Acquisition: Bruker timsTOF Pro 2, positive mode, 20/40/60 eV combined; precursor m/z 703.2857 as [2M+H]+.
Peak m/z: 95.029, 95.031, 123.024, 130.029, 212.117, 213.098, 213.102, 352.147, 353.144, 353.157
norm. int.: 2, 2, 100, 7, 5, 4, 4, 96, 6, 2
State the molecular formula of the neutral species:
C20H18FN3O2
Which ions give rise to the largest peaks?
213.102 C13H13N2O+; 212.117 C13H14N3+; 123.024 C7H4FO+
Best-matching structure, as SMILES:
N#Cc1cccc(C(=O)N2CCC(NC(=O)c3ccc(F)cc3)CC2)c1
What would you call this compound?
N-[1-(3-cyanobenzoyl)piperidin-4-yl]-4-fluorobenzamide
